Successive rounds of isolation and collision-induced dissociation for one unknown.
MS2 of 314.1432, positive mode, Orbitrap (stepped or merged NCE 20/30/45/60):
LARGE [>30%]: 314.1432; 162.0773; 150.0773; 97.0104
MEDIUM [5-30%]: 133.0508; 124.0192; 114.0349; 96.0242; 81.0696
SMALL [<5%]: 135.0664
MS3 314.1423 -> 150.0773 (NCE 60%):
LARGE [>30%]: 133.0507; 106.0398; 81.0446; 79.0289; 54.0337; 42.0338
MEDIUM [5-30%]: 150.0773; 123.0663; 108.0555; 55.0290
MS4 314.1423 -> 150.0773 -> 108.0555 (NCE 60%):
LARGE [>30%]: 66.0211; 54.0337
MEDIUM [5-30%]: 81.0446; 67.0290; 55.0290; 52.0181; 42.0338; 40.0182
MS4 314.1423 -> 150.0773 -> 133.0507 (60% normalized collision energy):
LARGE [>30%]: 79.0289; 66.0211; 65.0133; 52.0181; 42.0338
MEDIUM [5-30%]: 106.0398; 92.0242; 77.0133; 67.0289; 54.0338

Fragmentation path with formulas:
C16H20N5S+ -(C10H12S)-> C6H8N5+ -(CH2N2)-> C5H6N3+
C16H20N5S+ -(C10H12S)-> C6H8N5+ -(H3N)-> C6H5N4+
{"adduct": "[M+H]+", "formula": "C16H19N5S", "smiles": "s1ccc(C2(CNc3ncnc4c3ncn4C)CCCC2)c1"}
